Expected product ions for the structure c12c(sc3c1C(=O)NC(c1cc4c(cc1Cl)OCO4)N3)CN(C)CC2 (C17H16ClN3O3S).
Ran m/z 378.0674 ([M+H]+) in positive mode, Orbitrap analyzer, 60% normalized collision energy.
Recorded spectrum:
44.0495 : 32% C2H6N+; 152.0165 : 40% C7H6NOS+; 164.0498 : 19%; 184.0161 : 95% C8H7ClNO2+; 210.0553 : 17%; 222.0552 : 38%; 224.0163 : 18%; 255.0351 : 27%; 274.9924 : 29% C14H8ClO2S+; 282.0219 : 89% C15H8NO3S+; 283.0303 : 16%; 317.9987 : 100% C15H9ClNO3S+
